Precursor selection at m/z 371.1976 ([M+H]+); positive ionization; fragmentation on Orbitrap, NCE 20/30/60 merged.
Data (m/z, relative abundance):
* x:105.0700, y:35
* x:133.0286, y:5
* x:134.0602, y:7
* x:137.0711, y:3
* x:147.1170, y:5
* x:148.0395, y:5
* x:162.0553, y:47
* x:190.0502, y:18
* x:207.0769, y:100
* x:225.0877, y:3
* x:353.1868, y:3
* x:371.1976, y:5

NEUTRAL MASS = 370.1893
PRECURSOR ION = C21H27N2O4+
FRAGMENTS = 207.0769 C10H11N2O3+, 190.0502 C10H8NO3+, 162.0553 C9H8NO2+, 148.0395 C8H6NO2+, 147.1170 C11H15+, 134.0602 C8H8NO+, 133.0286 C8H5O2+, 105.0700 C8H9+
FORMULA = C21H26N2O4
RDBE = 10
CLASS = Benzoxazines / Benzoxazinones
GROUPS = lactam; phenol; alcohol; secondary amine; benzene ring
SMILES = Cc1ccccc1CC(C)(C)NCC(O)c1ccc(O)c2c1OCC(=O)N2
